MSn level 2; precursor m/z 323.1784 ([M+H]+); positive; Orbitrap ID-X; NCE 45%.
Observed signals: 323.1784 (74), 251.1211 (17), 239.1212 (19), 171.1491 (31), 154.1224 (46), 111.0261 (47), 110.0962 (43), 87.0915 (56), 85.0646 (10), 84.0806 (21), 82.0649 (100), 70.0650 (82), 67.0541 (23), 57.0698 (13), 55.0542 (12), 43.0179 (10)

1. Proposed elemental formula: C17H26N2O2S
2. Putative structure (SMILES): Cc1ccsc1CCC(=O)NC1CCN(C2CCOCC2)C1
3. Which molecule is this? 3-(3-Methylthiophen-2-yl)-N-[1-(oxan-4-yl)pyrrolidin-3-yl]propanamide
